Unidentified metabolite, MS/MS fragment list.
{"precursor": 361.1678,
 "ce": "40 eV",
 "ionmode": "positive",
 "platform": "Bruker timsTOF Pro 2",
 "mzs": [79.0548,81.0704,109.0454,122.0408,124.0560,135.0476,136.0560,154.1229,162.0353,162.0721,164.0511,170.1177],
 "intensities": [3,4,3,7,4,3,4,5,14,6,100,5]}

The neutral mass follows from [M+H]+ as 361.1678 - 1.0073 = 360.1605 Da.
There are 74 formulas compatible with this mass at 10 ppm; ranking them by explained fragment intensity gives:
C11H21FN10OS +0.2 ppm, 100%
C18H21FN4O3 +2.1 ppm, 100%
C12H22FN8O2P +5.0 ppm, 100%
Fragment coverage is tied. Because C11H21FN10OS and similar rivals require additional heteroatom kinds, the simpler C18H21FN4O3 is chosen (+2.1 ppm; RDBE 10).
So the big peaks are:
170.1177 C9H16NO2+, loss of C9H6FN3O
154.1229 C9H16NO+, loss of C9H6FN3O2
109.0454 C7H6F+, loss of C11H16N4O3; fluorobenzyl
81.0704 C6H9+, loss of C12H13FN4O3
Likely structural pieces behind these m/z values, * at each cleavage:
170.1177 *N1CCOCC2(CCOCC2)C1
Structure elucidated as O=C(c1cn(-c2ccc(F)cc2)nn1)N1CCOCC2(CCOCC2)C1; its formula is C18H21FN4O3.
